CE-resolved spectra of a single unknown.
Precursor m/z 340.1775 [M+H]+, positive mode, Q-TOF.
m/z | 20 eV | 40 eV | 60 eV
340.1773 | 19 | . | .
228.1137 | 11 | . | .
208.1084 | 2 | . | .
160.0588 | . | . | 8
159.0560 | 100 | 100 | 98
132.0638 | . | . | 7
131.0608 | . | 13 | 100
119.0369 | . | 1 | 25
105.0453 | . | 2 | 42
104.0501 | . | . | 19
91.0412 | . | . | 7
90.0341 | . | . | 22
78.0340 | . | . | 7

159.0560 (C9H7N2O+) is most intense at low collision energy but is overtaken by 131.0608 (C8H7N2+) at high collision energy.
Question: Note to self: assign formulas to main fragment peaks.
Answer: 228.1137 C13H14N3O+; 159.0560 C9H7N2O+; 131.0608 C8H7N2+; 105.0453 C6H5N2+
Question: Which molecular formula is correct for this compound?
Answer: C18H21N5O2
Question: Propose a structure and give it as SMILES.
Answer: c1(C(=O)N2CCCC2c2noc(C(C)C)n2)nc(C)n2ccccc12
